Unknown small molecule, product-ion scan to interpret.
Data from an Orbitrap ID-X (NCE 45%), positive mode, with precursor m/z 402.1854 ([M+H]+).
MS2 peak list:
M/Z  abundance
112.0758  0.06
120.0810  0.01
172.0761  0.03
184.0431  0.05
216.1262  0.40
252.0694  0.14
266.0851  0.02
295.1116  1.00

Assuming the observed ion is [M+H]+, M is 402.1854 - 1.0073 = 401.1781 Da.
formula_candidates=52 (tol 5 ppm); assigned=C21H27N3O3S; error=+2.0 ppm; rdbe=10
Fragments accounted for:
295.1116 C14H19N2O3S+, loss of C7H9N
252.0694 C12H14NO3S+, loss of C9H14N2
216.1262 C13H16N2O+, loss of C8H12NO2S
184.0431 C8H10NO2S+, loss of C13H18N2O
112.0758 C6H10NO+, loss of C15H18N2O2S
Fragment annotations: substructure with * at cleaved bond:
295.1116 *CN1CCC(C(=O)c2ccc(NS(C)(=O)=O)cc2)CC1
112.0758 *C(=O)C1CCN(*)CC1
What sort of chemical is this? Organooxygen compounds / Carbonyl compounds
Record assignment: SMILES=Cc1cccc(CCN2CCC(C(=O)c3ccc(NS(C)(=O)=O)cc3)CC2)n1; formula=C21H27N3O3S
